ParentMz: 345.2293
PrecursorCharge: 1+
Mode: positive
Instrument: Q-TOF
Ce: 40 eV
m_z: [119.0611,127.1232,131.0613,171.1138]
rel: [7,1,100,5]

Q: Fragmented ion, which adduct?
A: [M+H]+
Q: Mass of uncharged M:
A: 344.2212
Q: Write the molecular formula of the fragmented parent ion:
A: C19H29N4O2+
Q: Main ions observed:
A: 171.1138 C8H15N2O2+, 131.0613 C8H7N2+, 119.0611 C7H7N2+
Q: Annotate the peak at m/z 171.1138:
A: C8H15N2O2+
Q: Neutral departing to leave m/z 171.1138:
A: C11H14N2
Q: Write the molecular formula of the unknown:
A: C19H28N4O2
Q: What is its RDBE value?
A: 8
Q: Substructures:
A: tertiary amine; carbamate; pyridine; piperidine; imidazole
Q: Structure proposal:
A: CC(C)(C)OC(=O)NCC1CCCN(Cc2cnc3ccccn23)C1
Q: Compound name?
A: tert-butyl N-{[1-({imidazo[1,2-a]pyridin-3-yl}methyl)piperidin-3-yl]methyl}carbamate
